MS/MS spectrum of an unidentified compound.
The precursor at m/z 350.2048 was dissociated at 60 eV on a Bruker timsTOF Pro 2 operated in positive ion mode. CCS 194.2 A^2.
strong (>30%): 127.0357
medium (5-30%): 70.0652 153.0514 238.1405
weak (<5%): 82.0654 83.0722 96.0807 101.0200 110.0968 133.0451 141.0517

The [M+H]+ assignment implies a neutral mass of 350.2048 - 1.0073 = 349.1975 Da.
Entry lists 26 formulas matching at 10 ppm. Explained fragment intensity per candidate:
C14H23N9O2 +0.2 ppm, 99%
C14H31N5OS2 +1.5 ppm, 99%
C19H25F2N3O +2.7 ppm, 100%
C16H32ClN3OS +5.9 ppm, 99%
C12H22F3N9 +7.2 ppm, 99%
Fragment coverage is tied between C19H25F2N3O and C14H23N9O2; the assignment is C19H25F2N3O (+2.7 ppm, RDBE 8).
Observed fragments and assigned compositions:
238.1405 C14H18F2N+, loss of C5H8N2O
153.0514 C9H7F2+, loss of C10H19N3O
127.0357 C7H5F2+, loss of C12H21N3O
70.0652 C4H8N+, loss of C15H18F2N2O
Observed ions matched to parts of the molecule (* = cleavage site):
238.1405 *CN1CCC(CCc2ccc(F)cc2F)CC1
153.0514 *C(*)CCc1ccc(F)cc1F
127.0357 *Cc1ccc(F)cc1F
Assigned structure CC(C)c1nnc(CN2CCC(CCc3ccc(F)cc3F)CC2)o1; molecular formula C19H25F2N3O.
Caveat: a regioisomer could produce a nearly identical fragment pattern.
